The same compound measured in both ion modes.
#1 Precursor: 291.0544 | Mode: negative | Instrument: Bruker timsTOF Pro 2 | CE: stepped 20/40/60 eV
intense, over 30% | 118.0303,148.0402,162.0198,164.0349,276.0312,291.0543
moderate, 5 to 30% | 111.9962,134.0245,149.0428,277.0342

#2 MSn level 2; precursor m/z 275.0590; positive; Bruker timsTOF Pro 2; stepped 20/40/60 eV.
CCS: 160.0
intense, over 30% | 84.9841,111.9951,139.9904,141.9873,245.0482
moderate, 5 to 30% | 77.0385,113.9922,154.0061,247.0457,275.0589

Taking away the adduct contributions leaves 292.0617 from 291.0544 as [M-H]-; 292.0623 from 275.0590 as [M+H-H2O]+.
FORMULA: C14H13ClN2O3
FRAGMENTS: from the [M+H-H2O]+ precursor, 245.0482 C13H10ClN2O+; 139.9904 C6H3ClNO+; 111.9951 C5H3ClN+; 77.0385 C6H5+
SMILES: COc1ccc(NC(=O)c2ccncc2Cl)cc1CO
